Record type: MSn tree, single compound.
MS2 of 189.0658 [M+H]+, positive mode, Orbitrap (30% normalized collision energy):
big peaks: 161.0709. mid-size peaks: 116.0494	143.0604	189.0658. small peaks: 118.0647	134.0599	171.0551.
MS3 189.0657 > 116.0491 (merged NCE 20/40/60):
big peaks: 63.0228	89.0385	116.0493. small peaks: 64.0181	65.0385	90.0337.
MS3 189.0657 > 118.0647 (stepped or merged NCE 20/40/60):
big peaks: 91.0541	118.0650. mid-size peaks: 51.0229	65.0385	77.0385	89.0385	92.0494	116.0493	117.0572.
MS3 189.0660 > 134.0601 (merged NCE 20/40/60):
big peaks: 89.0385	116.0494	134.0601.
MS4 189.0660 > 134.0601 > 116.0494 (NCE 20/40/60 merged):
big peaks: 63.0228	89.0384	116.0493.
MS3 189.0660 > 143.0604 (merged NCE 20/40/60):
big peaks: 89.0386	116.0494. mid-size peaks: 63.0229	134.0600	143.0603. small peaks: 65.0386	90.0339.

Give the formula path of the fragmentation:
C10H9N2O2+ -(C2HNO)-> C8H8NO+ -(H2O)-> C8H6N+
C10H9N2O2+ -(CH2O2)-> C9H7N2+
formula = C10H8N2O2
smiles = Nc1cc(C(=O)O)nc2ccccc12
name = 4-Aminoquinoline-2-carboxylic acid
